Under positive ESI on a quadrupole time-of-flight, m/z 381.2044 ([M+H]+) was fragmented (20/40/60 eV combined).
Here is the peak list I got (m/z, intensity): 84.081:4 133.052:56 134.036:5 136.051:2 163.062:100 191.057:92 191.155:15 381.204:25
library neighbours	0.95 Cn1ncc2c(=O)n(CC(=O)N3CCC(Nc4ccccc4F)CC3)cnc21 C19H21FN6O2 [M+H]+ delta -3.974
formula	C20H24N6O2
fragments	191.155 C12H19N2+; 191.057 C8H7N4O2+; 163.062 C7H7N4O+; 134.036 C6H4N3O+; 133.052 C6H5N4+
smiles	Cc1cccc(NC2CCN(C(=O)Cn3cnc4c(cnn4C)c3=O)CC2)c1
name	1-methyl-5-(2-{4-[(3-methylphenyl)amino]piperidin-1-yl}-2-oxoethyl)-1H,4H,5H-pyrazolo[3,4-d]pyrimidin-4-one
